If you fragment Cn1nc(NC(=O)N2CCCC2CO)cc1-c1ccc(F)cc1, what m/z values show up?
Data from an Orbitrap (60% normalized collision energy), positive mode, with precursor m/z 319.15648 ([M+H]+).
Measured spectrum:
high (> 30 %): 56.04925 [C3H6N+], 67.05393 [C5H7+], 84.08043 [C5H10N+], 102.09101 [C5H12NO+], 218.07236 [C11H9FN3O+]
mid (5–30 %): 57.06965 [C4H9+], 85.06443 [C5H9O+], 135.04758, 148.05537, 150.07114, 175.06650 [C10H8FN2+], 192.09291 [C10H11FN3+]
